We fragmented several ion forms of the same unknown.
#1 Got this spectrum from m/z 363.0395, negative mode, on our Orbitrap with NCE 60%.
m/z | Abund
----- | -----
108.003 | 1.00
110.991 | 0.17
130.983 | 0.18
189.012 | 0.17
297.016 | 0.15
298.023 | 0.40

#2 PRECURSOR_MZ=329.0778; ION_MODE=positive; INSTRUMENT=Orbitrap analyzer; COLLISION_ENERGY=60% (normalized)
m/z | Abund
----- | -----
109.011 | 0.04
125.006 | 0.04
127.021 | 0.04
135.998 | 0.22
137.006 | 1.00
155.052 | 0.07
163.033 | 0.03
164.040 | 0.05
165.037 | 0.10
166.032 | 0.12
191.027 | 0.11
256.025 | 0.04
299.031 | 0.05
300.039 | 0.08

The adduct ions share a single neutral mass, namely 328.0701 from 363.0395 as [M+Cl]-; 328.0705 from 329.0778 as [M+H]+.
{"formula": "C17H16N2OS2", "fragments": "from the [M+Cl]- precursor, 297.016 C15H9N2OS2-, 189.012 C9H5N2OS-, 108.003 C6H4S-", "smiles": "n1c(C)sc2cc(NC(=O)c3cccc(SCC)c3)ccc12"}
